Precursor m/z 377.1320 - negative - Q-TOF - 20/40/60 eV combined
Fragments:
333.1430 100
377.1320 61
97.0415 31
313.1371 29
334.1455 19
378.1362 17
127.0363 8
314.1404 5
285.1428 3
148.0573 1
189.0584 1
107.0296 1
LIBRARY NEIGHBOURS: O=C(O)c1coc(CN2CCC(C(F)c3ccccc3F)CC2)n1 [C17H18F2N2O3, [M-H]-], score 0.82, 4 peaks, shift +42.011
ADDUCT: [M-H]-
NEUTRAL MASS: 378.1391
FORMULA: C19H20F2N2O4
NEUTRAL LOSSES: CO2 (carbon dioxide) to 333.1430
SMILES: O=C(O)c1coc(CN2C3CCC2CC(O)(Cc2ccc(F)cc2F)C3)n1
